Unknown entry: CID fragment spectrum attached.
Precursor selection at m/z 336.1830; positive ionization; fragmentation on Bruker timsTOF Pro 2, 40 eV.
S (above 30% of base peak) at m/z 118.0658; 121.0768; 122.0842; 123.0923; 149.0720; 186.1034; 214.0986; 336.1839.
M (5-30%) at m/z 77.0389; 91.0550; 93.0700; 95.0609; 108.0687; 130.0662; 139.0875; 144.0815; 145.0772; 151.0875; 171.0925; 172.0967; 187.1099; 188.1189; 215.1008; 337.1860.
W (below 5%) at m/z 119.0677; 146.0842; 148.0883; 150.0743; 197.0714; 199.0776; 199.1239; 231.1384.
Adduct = [M+H]+
Precursor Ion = C19H22N5O+
Diagnostic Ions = 77.0389 = phenyl
Formula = C19H21N5O
Groups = amide, benzene ring, pyrazole
Smiles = CCc1nnc(C)cc1C(=O)Nc1c(C)nn(-c2ccccc2)c1C
